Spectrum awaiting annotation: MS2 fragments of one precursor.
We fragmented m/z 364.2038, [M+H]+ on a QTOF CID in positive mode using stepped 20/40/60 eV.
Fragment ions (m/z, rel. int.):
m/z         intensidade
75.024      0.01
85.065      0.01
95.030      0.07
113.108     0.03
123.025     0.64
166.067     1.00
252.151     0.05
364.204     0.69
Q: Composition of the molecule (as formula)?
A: C19H26FN3O3
Q: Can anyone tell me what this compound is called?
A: 2-fluoro-N-{2-[4-(oxane-3-carbonyl)piperazin-1-yl]ethyl}benzamide
Q: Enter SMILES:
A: O=C(NCCN1CCN(C(=O)C2CCCOC2)CC1)c1ccccc1F
